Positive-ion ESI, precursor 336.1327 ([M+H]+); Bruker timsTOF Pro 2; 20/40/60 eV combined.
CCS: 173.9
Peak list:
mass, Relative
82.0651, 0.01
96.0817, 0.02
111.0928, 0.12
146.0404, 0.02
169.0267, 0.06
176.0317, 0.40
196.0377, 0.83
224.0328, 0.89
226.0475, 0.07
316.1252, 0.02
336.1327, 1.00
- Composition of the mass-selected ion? C17H17F3N3O+
- formula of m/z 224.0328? C11H5F3NO+
- Which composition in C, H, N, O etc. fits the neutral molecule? C17H16F3N3O
- Substructure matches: amide, secondary amine, benzene ring, pyridine, pyrrolidine, trifluoromethyl
- Compound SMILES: O=C(c1cnc2ccccc2c1C(F)(F)F)N1CCC2CNCC21
